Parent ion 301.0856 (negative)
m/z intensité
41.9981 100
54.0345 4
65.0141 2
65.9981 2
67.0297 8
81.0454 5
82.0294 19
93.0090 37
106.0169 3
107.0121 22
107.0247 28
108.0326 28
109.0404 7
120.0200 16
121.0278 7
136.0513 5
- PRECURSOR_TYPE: [M-H]-
- Formula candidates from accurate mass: C13H11FN6O2 (+0.4 ppm), C10H15ClF4N4 (+2.4 ppm), C8H12ClFN10 (+3.2 ppm); 30 CHNOPSFCl formulas within 5 ppm
- Best-fit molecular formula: C13H11FN6O2
- Sum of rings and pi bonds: 11
- Structural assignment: n1nc2c(cnn2C)c(=O)n1CC(=O)Nc1cccc(F)c1
- MS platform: Orbitrap ID-X
- Energy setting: NCE 60%
